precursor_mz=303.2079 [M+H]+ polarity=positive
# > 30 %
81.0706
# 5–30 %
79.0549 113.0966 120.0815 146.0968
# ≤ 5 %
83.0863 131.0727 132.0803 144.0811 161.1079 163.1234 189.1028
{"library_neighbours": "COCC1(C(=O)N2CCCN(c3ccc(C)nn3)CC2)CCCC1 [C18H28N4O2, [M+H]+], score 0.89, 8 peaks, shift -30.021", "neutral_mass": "302.1994", "formula": "C18H26N2O2", "precursor_ion": "C18H27N2O2+", "fragments": "146.0968 C10H12N+; 120.0815 C8H10N+; 113.0966 C7H13O+; 81.0706 C6H9+; 79.0549 C6H7+", "smiles": "C1(c2ccncc2)CCN(C(=O)C2(COC)CCCC2)CC1", "instrument": "Bruker timsTOF Pro 2", "collision_energy": "40 eV"}
